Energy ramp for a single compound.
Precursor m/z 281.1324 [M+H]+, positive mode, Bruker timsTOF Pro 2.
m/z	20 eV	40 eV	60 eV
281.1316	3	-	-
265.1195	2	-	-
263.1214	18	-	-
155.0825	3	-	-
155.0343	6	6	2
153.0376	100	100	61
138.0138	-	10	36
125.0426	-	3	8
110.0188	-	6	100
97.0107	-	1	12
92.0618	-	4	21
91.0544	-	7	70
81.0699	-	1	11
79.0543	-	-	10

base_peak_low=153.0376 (C8H9OS+); base_peak_high=110.0188 (C6H6S+)
Determine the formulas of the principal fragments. 263.1214 C14H19N2OS+, 153.0376 C8H9OS+, 138.0138 C7H6OS+, 110.0188 C6H6S+, 97.0107 C5H5S+, 81.0699 C6H9+. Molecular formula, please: C14H20N2O2S. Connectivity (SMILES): CCc1sc(C(=O)NC2CCNC(=O)CC2)cc1C. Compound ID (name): 5-ethyl-4-methyl-N-(7-oxoazepan-4-yl)thiophene-2-carboxamide.
